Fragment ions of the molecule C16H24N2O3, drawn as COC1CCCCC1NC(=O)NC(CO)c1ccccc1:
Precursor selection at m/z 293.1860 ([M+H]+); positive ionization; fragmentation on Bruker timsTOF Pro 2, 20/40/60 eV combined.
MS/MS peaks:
(293.187,0.08) (261.161,0.03) (138.091,0.22) (130.123,1.00) (121.065,0.31) (113.096,0.12) (103.054,0.43) (98.097,0.81) (91.054,0.04) (81.070,0.67) (79.054,0.20) (77.039,0.15)
CCS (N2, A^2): 169.4
